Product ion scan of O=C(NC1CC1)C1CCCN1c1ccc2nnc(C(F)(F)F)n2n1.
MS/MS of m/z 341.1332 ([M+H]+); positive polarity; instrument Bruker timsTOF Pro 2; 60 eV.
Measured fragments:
# Mass  height [%]  Ion
68.050  21  C4H6N+
114.015  11
118.041  12
141.026  100
144.055  12
159.017  39
169.032  79  C6H3F2N4+
189.039  36  C6H4F3N4+
190.026  8
214.035  67  C7H3F3N5+
239.054  8  C10H6F3N4+
256.081  44  C10H9F3N5+
CCS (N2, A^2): 173.6
